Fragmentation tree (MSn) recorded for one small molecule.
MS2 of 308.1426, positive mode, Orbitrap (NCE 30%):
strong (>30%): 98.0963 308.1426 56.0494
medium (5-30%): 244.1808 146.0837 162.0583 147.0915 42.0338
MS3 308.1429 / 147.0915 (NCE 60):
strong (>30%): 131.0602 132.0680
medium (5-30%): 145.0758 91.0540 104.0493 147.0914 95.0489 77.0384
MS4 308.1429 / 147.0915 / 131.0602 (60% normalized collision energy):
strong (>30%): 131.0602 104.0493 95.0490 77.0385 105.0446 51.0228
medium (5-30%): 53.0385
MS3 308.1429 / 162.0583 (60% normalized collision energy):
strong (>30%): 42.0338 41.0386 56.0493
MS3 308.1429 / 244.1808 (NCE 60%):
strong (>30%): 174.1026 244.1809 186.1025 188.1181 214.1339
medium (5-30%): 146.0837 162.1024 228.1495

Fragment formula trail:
C15H22N3O2S+, minus C6H11NO2S gives C9H11N2+, minus CH4 gives C8H7N2+
C15H22N3O2S+, minus C9H10N2 gives C6H12NO2S+
Precursor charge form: [M+H]+. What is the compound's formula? C15H21N3O2S. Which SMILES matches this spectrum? Cc1cc2ncn(S(=O)(=O)N3CCC(C)CC3)c2cc1C. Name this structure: 5,6-dimethyl-1-[(4-methyl-1-piperidinyl)sulfonyl]-1H-benzimidazole.
